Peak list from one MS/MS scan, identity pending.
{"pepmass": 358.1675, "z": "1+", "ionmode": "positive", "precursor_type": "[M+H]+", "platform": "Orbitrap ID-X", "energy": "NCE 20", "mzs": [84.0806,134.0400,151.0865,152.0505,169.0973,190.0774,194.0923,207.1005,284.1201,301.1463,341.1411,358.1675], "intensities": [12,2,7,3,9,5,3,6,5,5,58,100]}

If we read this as [M+H]+, the neutral should be 358.1675 - 1.0073 = 357.1602 Da.
Formula: C18H20FN5O2, +0.3 ppm, RDBE 11 (one of 27 candidates at 5 ppm).
Diagnostic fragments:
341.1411 C18H18FN4O2+, loss of ammonia (H3N)
301.1463 C16H18FN4O+, loss of C2H3NO
284.1201 C16H15FN3O+, loss of C2H6N2O
207.1005 C10H13N3O2+, loss of C8H8FN2
84.0806 C5H10N+, loss of C13H11FN4O2; tetrahydropyridinium (piperidine type)
Which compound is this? Trelagliptin, C18H20FN5O2, SMILES Cn1c(=O)cc(N2CCCC(N)C2)n(Cc2cc(F)ccc2C#N)c1=O.
Which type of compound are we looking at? Benzenoids > Benzene and substituted derivatives > Benzonitriles
